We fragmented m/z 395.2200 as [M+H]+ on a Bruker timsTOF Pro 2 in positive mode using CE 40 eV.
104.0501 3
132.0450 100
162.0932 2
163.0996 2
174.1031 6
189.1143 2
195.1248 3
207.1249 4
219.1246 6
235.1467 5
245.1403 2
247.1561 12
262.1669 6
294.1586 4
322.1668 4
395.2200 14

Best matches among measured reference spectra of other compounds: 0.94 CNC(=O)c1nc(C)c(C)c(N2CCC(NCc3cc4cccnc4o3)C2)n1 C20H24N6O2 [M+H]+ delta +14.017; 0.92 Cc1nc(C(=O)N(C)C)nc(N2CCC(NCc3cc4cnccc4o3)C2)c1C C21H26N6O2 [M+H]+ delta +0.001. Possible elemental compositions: C18H32F6S (-0.4 ppm), C21H26N6O2 (+2.5 ppm), C26H28F2O (+4.8 ppm), C14H31FN8S2 (+7.6 ppm), C15H31FN6O3S (-8.9 ppm); 65 CHNOPSFCl formulas within 10 ppm. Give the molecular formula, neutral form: C21H26N6O2. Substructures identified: amide, secondary amine, pyridine, pyrrolidine, furan, pyrimidine. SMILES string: Cc1nc(C(=O)N(C)C)nc(N2CCC(NCc3cc4ncccc4o3)C2)c1C. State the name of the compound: 4-[(3R)-3-[({furo[3,2-b]pyridin-2-yl}methyl)amino]pyrrolidin-1-yl]-N,N,5,6-tetramethylpyrimidine-2-carboxamide.
